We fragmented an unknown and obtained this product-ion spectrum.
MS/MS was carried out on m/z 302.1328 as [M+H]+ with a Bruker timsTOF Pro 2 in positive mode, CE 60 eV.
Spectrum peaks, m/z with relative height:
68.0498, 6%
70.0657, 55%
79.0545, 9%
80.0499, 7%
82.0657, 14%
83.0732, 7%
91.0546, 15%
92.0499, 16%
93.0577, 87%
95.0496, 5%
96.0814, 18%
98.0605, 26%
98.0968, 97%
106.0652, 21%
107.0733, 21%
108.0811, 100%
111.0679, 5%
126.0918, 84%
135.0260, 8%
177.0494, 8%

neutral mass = 301.1249
fragments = 108.0811 C7H10N+, 98.0968 C6H12N+, 93.0577 C6H7N+
formula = C16H19N3OS
groups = amide; tertiary amine; benzene ring; piperidine; thiazole
name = 1-methyl-N-(5-phenyl-1,3-thiazol-2-yl)piperidine-4-carboxamide
smiles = CN1CCC(C(=O)Nc2ncc(-c3ccccc3)s2)CC1
